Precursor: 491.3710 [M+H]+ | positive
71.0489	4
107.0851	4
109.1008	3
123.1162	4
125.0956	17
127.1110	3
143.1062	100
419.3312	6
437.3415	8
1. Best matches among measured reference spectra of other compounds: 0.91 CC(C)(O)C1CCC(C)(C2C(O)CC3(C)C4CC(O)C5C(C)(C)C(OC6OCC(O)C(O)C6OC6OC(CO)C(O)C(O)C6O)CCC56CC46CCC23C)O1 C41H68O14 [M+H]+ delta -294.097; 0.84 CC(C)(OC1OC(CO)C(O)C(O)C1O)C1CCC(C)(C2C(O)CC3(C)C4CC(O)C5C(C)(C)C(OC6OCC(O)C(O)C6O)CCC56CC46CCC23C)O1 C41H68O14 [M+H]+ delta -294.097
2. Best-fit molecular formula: C30H50O5
3. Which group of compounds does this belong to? Prenol lipids / Terpene glycosides
4. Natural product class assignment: Terpenoids > Triterpenoids
5. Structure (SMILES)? CC(C)(O)C1CCC(C)(C2C(O)CC3(C)C4CC(O)C5C(C)(C)C(O)CCC56CC46CCC23C)O1
6. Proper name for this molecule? Cycloastragenol
7. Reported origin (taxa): Astragalus dissectus, Astragalus mongholicus, Astragalus membranaceus and others
8. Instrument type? Orbitrap ID-X
9. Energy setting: 20% (normalized)
